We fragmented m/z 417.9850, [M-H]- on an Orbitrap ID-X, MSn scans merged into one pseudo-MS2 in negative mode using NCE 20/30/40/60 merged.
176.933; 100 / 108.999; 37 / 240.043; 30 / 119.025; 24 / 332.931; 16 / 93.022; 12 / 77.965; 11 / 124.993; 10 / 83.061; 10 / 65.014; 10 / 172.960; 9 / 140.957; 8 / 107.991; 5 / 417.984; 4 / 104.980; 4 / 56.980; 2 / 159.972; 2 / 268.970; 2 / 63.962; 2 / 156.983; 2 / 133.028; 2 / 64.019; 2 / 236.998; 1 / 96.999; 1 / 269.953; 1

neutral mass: 418.9932
formula: C15H15Cl2N3O3S2
fragments: 176.933 C6H3Cl2S-; 108.999 C5H3NS-; 77.965 NO2S-
class: Aryl thioethers
smiles: CCCNC(=O)NS(=O)(=O)c1cnccc1Sc1ccc(Cl)c(Cl)c1
name: 1-[[4-[(3,4-dichlorophenyl)thio]-3-pyridinyl]sulfonyl]-3-propylurea
